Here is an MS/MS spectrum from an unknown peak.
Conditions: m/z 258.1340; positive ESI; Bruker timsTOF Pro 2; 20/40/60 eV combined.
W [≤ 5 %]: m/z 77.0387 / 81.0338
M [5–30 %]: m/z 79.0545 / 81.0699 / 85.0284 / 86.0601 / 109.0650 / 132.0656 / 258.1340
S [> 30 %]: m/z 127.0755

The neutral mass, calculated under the [M+H]+ assumption, is 258.1340 - 1.0073 = 257.1267 Da.
Of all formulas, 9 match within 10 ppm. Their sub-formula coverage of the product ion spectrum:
C12H19NO5 +1.6 ppm, 100%
C13H15N5O -3.6 ppm, 34%
C10H16FN5O2 -8.1 ppm, 92%
Going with C12H19NO5 here - most fragments fit it, +1.6 ppm off, RDBE 4.
Working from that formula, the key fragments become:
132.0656 C5H10NO3+, loss of C7H10O2
127.0755 C7H11O2+, loss of C5H9NO3
109.0650 C7H9O+, loss of C5H11NO4
86.0601 C4H8NO+, loss of C8H12O4
85.0284 C4H5O2+, loss of C8H15NO3
81.0699 C6H9+, loss of C6H11NO5
79.0545 C6H7+, loss of C6H13NO5
Substructures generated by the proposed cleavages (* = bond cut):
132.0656 *N1CCOCC1C(=O)O
127.0755 *C(=O)CCC1CCCO1
86.0601 *C1COCCN1*
The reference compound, C1(CCC(=O)N2CCOCC2C(=O)O)CCCO1, has the formula C12H19NO5.
